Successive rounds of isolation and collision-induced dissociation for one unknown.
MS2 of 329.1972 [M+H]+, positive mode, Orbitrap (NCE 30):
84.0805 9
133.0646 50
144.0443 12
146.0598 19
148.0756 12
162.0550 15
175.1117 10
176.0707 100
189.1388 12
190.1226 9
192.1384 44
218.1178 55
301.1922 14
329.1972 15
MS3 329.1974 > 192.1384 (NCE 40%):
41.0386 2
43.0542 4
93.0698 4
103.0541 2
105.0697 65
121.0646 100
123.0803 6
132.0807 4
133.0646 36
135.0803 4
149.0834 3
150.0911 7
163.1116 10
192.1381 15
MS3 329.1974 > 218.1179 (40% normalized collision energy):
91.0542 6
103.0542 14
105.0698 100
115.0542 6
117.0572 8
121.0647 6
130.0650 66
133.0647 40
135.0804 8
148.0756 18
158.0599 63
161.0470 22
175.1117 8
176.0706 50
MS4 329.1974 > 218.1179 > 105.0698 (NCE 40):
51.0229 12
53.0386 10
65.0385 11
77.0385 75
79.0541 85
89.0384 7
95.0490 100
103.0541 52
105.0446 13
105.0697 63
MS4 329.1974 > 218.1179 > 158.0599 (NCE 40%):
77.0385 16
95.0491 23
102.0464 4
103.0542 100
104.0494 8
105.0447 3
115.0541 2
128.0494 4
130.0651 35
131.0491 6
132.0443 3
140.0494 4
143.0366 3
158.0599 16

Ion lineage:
C18H25N4O2+ -(C6H7N3O)-> C12H18NO+
C18H25N4O2+ -(C5H9N3)-> C13H16NO2+ -(C5H7NO2)-> C8H9+
C18H25N4O2+ -(C5H9N3)-> C13H16NO2+ -(C3H8O)-> C10H8NO+
{"formula": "C18H24N4O2", "smiles": "CCCOc1ccc2c(c1)CCN(C(=O)Cc1cn(CC)nn1)C2"}
